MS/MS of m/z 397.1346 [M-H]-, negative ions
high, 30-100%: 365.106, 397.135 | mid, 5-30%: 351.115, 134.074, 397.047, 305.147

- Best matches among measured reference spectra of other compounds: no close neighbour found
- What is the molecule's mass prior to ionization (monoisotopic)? 398.1413
- Candidate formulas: C20H22N4O3S (+1.5 ppm), C17H20F6N2O2 (-2.6 ppm), C20H25ClF2N2S (+6.0 ppm), C17H32ClO4PS (-7.2 ppm); 145 CHNOPSFCl formulas within 10 ppm
- Formula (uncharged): C20H22N4O3S
- Can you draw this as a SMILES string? C1C(OC)CN(S(=O)(=O)c2cccc3ccccc23)C1c1nc(C2CC2)n[nH]1
- Which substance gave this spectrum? 3-cyclopropyl-5-[(2S,4R)-4-methoxy-1-(naphthalene-1-sulfonyl)pyrrolidin-2-yl]-1H-1,2,4-triazole
- Which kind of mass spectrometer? Bruker timsTOF Pro 2
- Collision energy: 20 eV
- CCS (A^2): 195.5
